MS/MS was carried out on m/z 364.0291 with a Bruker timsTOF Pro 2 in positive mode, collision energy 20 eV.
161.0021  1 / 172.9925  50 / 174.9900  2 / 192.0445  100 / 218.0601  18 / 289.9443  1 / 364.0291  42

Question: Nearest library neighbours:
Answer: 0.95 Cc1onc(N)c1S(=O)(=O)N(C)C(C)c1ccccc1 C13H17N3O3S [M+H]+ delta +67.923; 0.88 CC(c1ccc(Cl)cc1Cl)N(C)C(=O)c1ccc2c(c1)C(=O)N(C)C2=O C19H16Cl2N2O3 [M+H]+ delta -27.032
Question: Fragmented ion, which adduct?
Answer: [M+H]+
Question: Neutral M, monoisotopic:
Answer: 363.0211
Question: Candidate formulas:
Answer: C13H15Cl2N3O3S (+1.9 ppm), C19H7ClFN3O2 (+2.0 ppm), C11H8ClF6N3O2 (+2.5 ppm), C8H6F5N5O6 (-5.5 ppm); 138 CHNOPSFCl formulas within 10 ppm
Question: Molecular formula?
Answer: C13H15Cl2N3O3S
Question: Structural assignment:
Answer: Cc1onc(N)c1S(=O)(=O)N(C)C(C)c1ccc(Cl)cc1Cl
Question: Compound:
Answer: 3-amino-N-[1-(2,4-dichlorophenyl)ethyl]-N,5-dimethyl-1,2-oxazole-4-sulfonamide
